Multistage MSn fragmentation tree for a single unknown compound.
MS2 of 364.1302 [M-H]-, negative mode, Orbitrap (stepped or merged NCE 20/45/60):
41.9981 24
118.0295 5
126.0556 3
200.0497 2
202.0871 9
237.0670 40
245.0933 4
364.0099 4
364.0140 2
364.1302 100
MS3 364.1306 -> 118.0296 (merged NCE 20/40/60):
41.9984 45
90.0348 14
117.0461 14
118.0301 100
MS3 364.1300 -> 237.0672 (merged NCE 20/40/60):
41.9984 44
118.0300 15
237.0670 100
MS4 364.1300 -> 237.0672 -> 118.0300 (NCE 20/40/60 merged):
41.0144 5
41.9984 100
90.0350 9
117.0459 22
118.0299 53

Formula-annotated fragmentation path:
C20H18N3O4- -(C6H9NO2)-> C14H9N2O2-
Neutral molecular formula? C20H19N3O4
Assigned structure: C(CO)(NC(=O)c1ccc2c(=O)n(-c3ccccc3)c(=O)[nH]c2c1)C1CC1
